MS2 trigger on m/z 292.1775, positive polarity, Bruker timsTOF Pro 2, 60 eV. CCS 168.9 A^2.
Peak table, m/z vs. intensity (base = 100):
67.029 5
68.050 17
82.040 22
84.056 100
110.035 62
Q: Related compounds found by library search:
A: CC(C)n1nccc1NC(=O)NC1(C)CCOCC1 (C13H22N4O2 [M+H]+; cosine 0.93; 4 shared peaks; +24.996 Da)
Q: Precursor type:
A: [M+H]+
Q: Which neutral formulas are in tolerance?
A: C11H22FN5O3 (-1.5 ppm), C14H21N5O2 (+2.4 ppm), C9H21F4N5O (+6.9 ppm), C11H25N5O2S (-9.2 ppm); 9 CHNOPSFCl formulas within 10 ppm
Q: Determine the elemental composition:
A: C14H21N5O2
Q: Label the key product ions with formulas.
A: 110.035 C4H4N3O+, 84.056 C3H6N3+, 82.040 C3H4N3+
Q: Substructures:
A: urea, pyrazole
Q: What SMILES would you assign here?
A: CCCCn1nccc1NC(=O)NCc1c(C)noc1C
Q: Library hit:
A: 3-(1-butyl-1H-pyrazol-5-yl)-1-[(3,5-dimethyl-1,2-oxazol-4-yl)methyl]urea
